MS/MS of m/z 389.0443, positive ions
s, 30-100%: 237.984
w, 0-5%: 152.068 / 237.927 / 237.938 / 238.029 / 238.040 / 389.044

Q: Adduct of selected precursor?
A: [M+H]+
Q: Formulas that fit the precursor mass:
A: C11H2F6N10 (+0.6 ppm), C15H12ClF3N4OS (-0.6 ppm), C20H9ClN4O3 (+1.8 ppm), C10H21Cl2F2N2O3PS (+3.8 ppm), C10H6F6N6O4 (+4.0 ppm); 113 CHNOPSFCl formulas within 5 ppm
Q: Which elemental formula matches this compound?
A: C15H12ClF3N4OS
Q: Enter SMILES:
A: O=C(Nc1cnc(-c2ccc(Cl)s2)nc1)N1CC2CC2(C(F)(F)F)C1
Q: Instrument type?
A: Orbitrap ID-X
Q: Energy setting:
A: NCE 30%
